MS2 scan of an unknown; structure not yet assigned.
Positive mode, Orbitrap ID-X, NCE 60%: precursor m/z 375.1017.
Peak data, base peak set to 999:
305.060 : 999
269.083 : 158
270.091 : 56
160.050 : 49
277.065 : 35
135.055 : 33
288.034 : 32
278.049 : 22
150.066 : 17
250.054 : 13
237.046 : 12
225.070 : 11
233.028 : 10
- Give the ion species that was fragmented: [M+H]+
- Neutral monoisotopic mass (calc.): 374.0946
- Composition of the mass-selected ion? C18H17ClFN4O2+
- Exercise: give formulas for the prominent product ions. 305.060 C14H11ClFN4O+; 269.083 C14H10FN4O+; 160.050 C8H6N3O+
- What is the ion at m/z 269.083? C14H10FN4O+
- Assign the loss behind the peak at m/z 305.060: C4H6O
- Deduce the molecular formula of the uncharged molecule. C18H16ClFN4O2
- What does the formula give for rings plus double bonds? 12
- Does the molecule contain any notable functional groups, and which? aniline nitrogen; benzene ring; pyrimidine; aryl fluoride; aryl chloride
- Give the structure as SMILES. n1cnc(Nc2ccc(F)c(Cl)c2)c2cc(N)c(OC3CCOC3)cc12
